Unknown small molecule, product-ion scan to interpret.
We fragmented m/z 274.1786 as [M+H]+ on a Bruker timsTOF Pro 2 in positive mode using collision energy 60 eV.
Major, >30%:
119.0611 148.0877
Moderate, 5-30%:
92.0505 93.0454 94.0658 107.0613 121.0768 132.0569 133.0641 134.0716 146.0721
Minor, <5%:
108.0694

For [M+H]+ the neutral molecule weighs 274.1786 - 1.0073 = 273.1713.
10 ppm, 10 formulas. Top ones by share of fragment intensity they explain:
C10H20FN7O 0.0 ppm, 33%
C15H22F3N +3.3 ppm, 11%
C13H19N7 +4.1 ppm, 100%
C17H23NO2 -5.7 ppm, 48%
C10H23N7S -8.2 ppm, 26%
Anyone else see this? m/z 119.0611 fits C7H7N2+ from C13H19N7 but nothing from C17H23NO2.
On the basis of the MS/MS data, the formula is C13H19N7 (+4.1 ppm; 8 rings and double bonds).
Key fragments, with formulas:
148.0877 C8H10N3+, loss of C5H10N4
134.0716 C7H8N3+, loss of C6H12N4
133.0641 C7H7N3+, loss of C6H13N4
121.0768 C7H9N2+, loss of C6H11N5
119.0611 C7H7N2+, loss of C6H13N5
107.0613 C6H7N2+, loss of C7H13N5
92.0505 C6H6N+, loss of C7H14N6
Record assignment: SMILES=CCCCn1nnnc1CN1CCc2cncnc2C1; formula=C13H19N7
